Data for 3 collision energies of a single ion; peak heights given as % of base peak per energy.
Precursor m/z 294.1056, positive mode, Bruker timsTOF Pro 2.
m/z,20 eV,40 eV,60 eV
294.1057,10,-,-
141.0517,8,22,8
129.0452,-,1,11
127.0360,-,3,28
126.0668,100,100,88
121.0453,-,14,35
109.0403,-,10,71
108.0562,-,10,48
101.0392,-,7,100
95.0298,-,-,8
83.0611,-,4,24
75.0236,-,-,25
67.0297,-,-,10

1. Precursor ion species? [M+H]+
2. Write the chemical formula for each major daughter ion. 141.0517 C8H7F2+, 127.0360 C7H5F2+, 126.0668 C5H8N3O+, 121.0453 C8H6F+, 83.0611 C4H7N2+
3. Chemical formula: C14H13F2N3O2
4. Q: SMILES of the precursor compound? Cc1cc(NC(=O)CCc2cc(F)ccc2F)nc(=O)[nH]1
